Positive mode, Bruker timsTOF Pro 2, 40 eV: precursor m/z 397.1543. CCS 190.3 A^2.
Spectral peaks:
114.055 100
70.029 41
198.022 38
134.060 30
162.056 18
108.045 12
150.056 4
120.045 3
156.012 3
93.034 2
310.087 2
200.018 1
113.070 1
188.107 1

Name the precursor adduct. [M+H]+
Monoisotopic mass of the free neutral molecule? 396.1467
Formula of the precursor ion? C17H25N4O5S+
Major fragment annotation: 198.022 C8H8NO3S+; 114.055 C5H8NO2+; 70.029 C3H4NO+
Interpret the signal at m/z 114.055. C5H8NO2+
Loss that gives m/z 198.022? C9H17N3O2
Q: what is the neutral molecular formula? C17H24N4O5S
Sum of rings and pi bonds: 8
Which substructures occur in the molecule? amide, sulfonamide, urea, benzene ring, piperazine, morpholine
Which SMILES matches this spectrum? CC(=O)Nc1ccc(S(=O)(=O)N2CCN(C(=O)N3CCOCC3)CC2)cc1
